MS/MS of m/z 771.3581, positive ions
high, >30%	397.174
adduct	[2M+Na]+
neutral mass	374.1842
formula	C20H26N2O5
fragments	397.174 C20H26N2NaO5+
instrument	Bruker timsTOF Pro 2
collision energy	40 eV
ccs	271.1
